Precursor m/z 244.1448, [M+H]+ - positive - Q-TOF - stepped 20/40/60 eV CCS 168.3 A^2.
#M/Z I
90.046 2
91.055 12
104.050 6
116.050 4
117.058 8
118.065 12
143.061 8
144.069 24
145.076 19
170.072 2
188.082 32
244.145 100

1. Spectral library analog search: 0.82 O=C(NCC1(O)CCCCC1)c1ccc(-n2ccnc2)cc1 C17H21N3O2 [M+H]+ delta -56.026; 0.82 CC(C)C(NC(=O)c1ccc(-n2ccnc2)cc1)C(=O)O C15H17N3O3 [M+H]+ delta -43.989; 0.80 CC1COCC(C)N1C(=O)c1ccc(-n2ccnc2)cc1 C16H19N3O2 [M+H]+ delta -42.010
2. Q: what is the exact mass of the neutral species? 243.1372
3. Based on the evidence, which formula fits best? C14H17N3O
4. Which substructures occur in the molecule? amide; benzene ring; imidazole
5. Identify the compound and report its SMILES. c1(C(=O)NC(C)CC)ccc(-n2ccnc2)cc1
